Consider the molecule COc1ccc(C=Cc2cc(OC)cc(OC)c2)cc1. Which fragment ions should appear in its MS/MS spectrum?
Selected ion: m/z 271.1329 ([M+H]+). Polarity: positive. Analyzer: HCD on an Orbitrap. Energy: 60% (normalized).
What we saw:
abundant (above 30% of base peak): 91.0540 103.0539 105.0697 121.0647 153.0699 165.0699 181.0646 195.0805 197.0960 213.0913 225.0914
less abundant (5-30%): 79.0541 95.0490 107.0490 115.0538 182.0730 209.0609 224.0833 241.0862
